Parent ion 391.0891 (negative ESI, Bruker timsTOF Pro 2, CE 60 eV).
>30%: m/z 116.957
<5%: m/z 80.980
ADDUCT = [M-H]-
CANDIDATE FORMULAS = C19H21ClN2O3S (+0.6 ppm), C25H16N2OS (-5.0 ppm), C19H21ClF4S (-6.3 ppm), C14H27Cl2FN2OS2 (+9.7 ppm); 187 CHNOPSFCl formulas within 10 ppm
FORMULA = C19H21ClN2O3S
SMILES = C1CC(C)(NC(=O)c2cc(Cl)cs2)CN1C(=O)c1ccc(C)c(OC)c1
